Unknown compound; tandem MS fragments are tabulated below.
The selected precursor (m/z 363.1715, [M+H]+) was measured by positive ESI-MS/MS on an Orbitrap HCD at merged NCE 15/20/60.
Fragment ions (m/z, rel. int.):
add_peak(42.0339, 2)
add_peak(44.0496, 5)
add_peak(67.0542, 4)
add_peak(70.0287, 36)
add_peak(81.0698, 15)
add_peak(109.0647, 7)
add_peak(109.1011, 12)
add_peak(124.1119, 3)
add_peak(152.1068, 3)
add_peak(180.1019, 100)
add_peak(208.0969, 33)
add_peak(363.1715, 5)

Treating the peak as [M+H]+ leaves a neutral of 363.1715 - 1.0073 = 362.1642 Da.
Candidates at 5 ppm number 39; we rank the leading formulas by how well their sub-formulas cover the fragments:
C19H23FN2O4 +0.1 ppm, 100%
C15H22N8OS +1.4 ppm, 100%
C16H24F2N2O5 -3.1 ppm, 100%
C22H22N2O3 +3.3 ppm, 100%
Tie-break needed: C19H23FN2O4 = C22H22N2O3 on fragment coverage. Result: C19H23FN2O4 (+0.1 ppm, RDBE 9).
Formulas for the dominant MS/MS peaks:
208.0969 C11H14NO3+, loss of C8H10FNO
180.1019 C10H14NO2+, loss of C9H10FNO2
109.0647 C7H9O+, loss of C12H15FN2O3
81.0698 C6H9+, loss of C13H15FN2O4
70.0287 C3H4NO+, loss of C16H20FNO3
67.0542 C5H7+, loss of C14H17FN2O4
44.0496 C2H6N+, loss of C17H18FNO4
Bond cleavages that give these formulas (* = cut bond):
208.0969 *C(=O)C(C)N1C(=O)C2CCCCC2C1=O
180.1019 *C(C)N1C(=O)C2CCCCC2C1=O
81.0698 *C1CCCCC1*
70.0287 *NC(=O)C(*)C
Spectrum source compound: CCOc1cc(F)ccc1NC(=O)C(C)N1C(=O)C2CCCCC2C1=O, C19H23FN2O4.
